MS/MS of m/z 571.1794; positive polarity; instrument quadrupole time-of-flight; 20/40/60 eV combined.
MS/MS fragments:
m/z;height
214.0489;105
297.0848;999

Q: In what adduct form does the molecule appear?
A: [2M+Na]+
Q: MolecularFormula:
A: C14H14N2O4
Q: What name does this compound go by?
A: 1-[2-(1-oxo-2,3-dihydro-1H-isoindol-2-yl)acetamido]cyclopropane-1-carboxylic acid
Q: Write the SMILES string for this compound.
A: O=C(CN1Cc2ccccc2C1=O)NC1(C(=O)O)CC1
